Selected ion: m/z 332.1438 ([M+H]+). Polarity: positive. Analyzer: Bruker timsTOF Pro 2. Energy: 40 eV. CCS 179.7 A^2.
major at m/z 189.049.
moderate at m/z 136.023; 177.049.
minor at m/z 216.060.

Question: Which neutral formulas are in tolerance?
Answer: C11H27Cl2N5S (+0.3 ppm), C9H23ClFN7OS (+2.4 ppm), C17H21N3O2S (+3.2 ppm), C15H23FNO4P (+5.0 ppm), C12H19F2N7S (-7.7 ppm); 54 CHNOPSFCl formulas within 10 ppm
Question: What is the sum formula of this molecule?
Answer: C17H21N3O2S
Question: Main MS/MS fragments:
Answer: 189.049 C10H9N2S+; 177.049 C9H9N2S+
Question: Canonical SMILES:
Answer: O=C(COC1CCCC1)NCCc1nc(-c2ccccn2)cs1
